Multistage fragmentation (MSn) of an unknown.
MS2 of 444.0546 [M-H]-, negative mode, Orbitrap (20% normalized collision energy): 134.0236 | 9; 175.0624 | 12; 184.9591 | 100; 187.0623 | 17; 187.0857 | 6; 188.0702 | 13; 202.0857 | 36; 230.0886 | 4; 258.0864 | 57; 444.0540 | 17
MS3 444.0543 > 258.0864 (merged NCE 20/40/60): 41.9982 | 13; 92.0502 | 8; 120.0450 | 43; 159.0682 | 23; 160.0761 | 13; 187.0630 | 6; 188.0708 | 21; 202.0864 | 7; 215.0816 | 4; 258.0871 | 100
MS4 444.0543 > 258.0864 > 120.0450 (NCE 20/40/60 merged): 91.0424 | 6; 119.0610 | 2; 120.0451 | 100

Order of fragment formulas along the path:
C20H19BrN3O4- -(C7H7BrO)-> C13H12N3O3- -(C6H6N2O2)-> C7H6NO-
Empirical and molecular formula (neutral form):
C20H20BrN3O4
SMILES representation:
c1cc(Br)cc(C)c1OCC(=O)NNC(=O)c1ccc(NC(=O)C2CC2)cc1
